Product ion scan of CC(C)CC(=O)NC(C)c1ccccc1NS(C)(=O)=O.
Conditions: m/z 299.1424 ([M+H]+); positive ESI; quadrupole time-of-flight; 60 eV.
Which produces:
91.055:38[C7H7+] 104.050:11 117.058:10[C8H7N+] 118.066:100[C8H8N+] 119.073:70[C8H9N+]
Ion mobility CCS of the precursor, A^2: 167.7
